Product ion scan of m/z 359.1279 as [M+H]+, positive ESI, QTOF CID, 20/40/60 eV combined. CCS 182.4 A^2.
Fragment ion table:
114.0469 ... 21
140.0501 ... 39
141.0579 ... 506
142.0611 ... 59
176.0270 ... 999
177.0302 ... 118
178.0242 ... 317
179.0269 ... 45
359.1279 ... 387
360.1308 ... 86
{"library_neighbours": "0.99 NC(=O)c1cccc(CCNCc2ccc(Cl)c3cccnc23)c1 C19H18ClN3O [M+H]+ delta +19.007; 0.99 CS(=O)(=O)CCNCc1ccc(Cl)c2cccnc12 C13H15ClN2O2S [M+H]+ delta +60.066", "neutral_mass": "358.1197", "candidate_formulas": "C18H19ClN4O2 (+2.7 ppm), C14H17F3N6S (+5.2 ppm), C11H24ClN4O5P (+9.3 ppm); 95 CHNOPSFCl formulas within 10 ppm", "formula": "C18H19ClN4O2", "fragments": "176.0270 C10H7ClN+, 141.0579 C10H7N+, 140.0501 C10H6N+", "groups": "imide; tertiary amine; urea; benzene ring; pyridine; piperazine; aryl chloride", "smiles": "c12ncccc1ccc(Cl)c2CN1CCN2C(=O)N(CC)C(=O)C2C1"}
